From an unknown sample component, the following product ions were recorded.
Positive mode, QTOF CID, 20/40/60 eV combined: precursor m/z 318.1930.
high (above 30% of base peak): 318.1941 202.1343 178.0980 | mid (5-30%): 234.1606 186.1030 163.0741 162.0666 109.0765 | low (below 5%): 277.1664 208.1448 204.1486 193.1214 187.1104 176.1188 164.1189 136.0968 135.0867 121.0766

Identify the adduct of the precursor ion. [M+H]+
Monoisotopic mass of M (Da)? 317.1852
What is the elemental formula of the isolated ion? C16H24N5O2+
Product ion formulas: 234.1606 C13H20N3O+, 202.1343 C12H16N3+, 178.0980 C9H12N3O+
Propose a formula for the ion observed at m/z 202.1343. C12H16N3+
Lost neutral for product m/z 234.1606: C3H4N2O
Formula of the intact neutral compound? C16H23N5O2
Note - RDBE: 8
Structural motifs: methoxy, pyrrolidine, pyrimidine
Exam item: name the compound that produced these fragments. 4-[(2R,4S)-4-methoxy-2-(5-methyl-1,3,4-oxadiazol-2-yl)pyrrolidin-1-yl]-6-methyl-2-(propan-2-yl)pyrimidine
2D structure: COC1CC(c2nnc(C)o2)N(c2cc(C)nc(C(C)C)n2)C1
